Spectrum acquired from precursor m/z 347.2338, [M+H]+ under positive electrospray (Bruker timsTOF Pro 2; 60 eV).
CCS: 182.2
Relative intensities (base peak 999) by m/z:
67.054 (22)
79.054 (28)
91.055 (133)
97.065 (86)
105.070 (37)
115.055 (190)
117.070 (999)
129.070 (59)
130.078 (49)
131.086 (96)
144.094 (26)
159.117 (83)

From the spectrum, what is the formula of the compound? C20H30N2O3. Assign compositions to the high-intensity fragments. 117.070 C9H9+; 115.055 C9H7+; 91.055 C7H7+. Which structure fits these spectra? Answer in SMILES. COC1(CNC(=O)NC2c3ccccc3CCC2(C)C)CCOCC1. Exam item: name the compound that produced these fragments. 1-(2,2-dimethyl-1,2,3,4-tetrahydronaphthalen-1-yl)-3-[(4-methoxyoxan-4-yl)methyl]urea.
